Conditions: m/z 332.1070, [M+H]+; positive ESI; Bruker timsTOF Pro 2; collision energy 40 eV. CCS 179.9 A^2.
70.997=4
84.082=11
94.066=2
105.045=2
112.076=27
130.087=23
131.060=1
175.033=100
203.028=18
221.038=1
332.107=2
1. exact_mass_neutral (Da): 331.0991
2. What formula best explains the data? C16H17N3O3S
3. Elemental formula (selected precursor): C16H18N3O3S+
4. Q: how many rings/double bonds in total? 10
5. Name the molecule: 1-{2-[2-(pyridin-3-yl)-1,3-thiazol-4-yl]acetyl}piperidine-4-carboxylic acid
6. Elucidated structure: O=C(O)C1CCN(C(=O)Cc2csc(-c3cccnc3)n2)CC1
